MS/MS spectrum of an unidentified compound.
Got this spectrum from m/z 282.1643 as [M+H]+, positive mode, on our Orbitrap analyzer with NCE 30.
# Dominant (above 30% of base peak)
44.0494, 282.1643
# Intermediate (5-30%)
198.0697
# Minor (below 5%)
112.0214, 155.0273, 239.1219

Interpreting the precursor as [M+H]+ gives M = 282.1643 - 1.0073, i.e. 281.1570 Da.
Of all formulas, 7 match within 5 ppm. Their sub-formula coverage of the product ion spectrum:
C11H24FN3O2S -1.1 ppm, 88%
C9H18F3N7 -2.0 ppm, 85%
C14H23N3OS +3.0 ppm, 100%
C13H25ClFNO2 +4.4 ppm, 99%
Fragment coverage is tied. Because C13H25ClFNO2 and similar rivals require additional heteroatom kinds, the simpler C14H23N3OS is chosen (+3.0 ppm; RDBE 5).
How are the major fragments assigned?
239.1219 C12H19N2OS+, loss of C2H5N
198.0697 C8H12N3OS+, loss of C6H12
44.0494 C2H6N+, loss of C12H18N2OS
Each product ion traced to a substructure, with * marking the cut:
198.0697 *Oc1nsnc1C1=CCCN(C)C1
The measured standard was Xanomeline (C14H23N3OS), SMILES CCCCCCOc1nsnc1C1=CCCN(C)C1.
What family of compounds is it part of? Organic oxygen compounds > Organooxygen compounds > Ethers
